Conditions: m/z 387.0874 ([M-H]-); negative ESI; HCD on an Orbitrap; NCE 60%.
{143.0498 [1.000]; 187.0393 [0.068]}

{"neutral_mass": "388.0947", "candidate_formulas": "C23H16O6 (0.0 ppm), C15H21Cl2F3N2O2 (+3.8 ppm), C15H14FN8O2P (-3.8 ppm); 88 CHNOPSFCl formulas within 5 ppm", "formula": "C23H16O6", "class": "Naphthalenes / Naphthalenecarboxylic acids and derivatives", "smiles": "O=C(O)c1cc2ccccc2c(Cc2c(O)c(C(=O)O)cc3ccccc23)c1O", "name": "Pamoic acid"}
